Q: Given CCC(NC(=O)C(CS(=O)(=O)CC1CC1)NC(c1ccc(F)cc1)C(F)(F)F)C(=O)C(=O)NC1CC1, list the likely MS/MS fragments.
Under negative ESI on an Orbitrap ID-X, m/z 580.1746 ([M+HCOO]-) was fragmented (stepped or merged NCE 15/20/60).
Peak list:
63.962 100
78.985 5
112.040 5
119.017 99
195.077 13
243.093 12
271.088 5
298.071 13
326.130 30
354.124 16
374.131 11
394.137 22
396.133 24
414.143 33
514.161 18
534.167 87
